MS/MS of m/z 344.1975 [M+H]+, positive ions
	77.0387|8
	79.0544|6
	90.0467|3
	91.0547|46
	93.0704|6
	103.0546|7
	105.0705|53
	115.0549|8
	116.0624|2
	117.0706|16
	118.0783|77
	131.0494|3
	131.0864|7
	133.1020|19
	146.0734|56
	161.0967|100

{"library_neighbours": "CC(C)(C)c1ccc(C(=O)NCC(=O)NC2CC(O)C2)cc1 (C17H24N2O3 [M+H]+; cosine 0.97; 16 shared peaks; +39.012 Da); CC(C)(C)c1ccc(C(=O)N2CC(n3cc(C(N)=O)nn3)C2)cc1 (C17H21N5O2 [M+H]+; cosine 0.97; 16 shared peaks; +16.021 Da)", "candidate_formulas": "C16H26FN3O4 (-1.5 ppm), C19H25N3O3 (+1.8 ppm), C10H30N7O2PS (-5.0 ppm), C12H30FN5OS2 (+7.7 ppm), C13H30ClN3O5 (+8.2 ppm); 40 CHNOPSFCl formulas within 10 ppm", "formula": "C19H25N3O3", "smiles": "n1oc(C)c(N(C)C(=O)CNC(=O)c2ccc(C(C)(C)C)cc2)c1C", "instrument": "Bruker timsTOF Pro 2", "collision_energy": "60 eV", "ccs": "193.7"}
